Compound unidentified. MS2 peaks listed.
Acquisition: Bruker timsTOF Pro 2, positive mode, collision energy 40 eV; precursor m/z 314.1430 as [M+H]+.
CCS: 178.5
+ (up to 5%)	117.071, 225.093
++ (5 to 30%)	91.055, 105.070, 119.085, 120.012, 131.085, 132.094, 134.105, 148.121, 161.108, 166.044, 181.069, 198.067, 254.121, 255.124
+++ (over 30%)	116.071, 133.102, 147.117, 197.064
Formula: C15H23NO4S
Name: N-[2-(4-tert-butylbenzenesulfonyl)ethyl]-2-methoxyacetamide
Smiles: COCC(=O)NCCS(=O)(=O)c1ccc(C(C)(C)C)cc1
